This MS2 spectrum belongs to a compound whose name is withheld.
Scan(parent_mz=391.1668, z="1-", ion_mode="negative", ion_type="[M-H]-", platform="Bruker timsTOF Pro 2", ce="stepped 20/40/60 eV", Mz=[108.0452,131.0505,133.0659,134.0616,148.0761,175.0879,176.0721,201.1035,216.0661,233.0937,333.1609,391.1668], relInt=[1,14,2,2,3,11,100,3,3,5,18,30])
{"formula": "C23H24N2O4", "groups": "amide; lactam; benzene ring; furan", "smiles": "Cc1c(C(C)NC(=O)COc2cccc(N3CCCC3=O)c2)oc2ccccc12"}
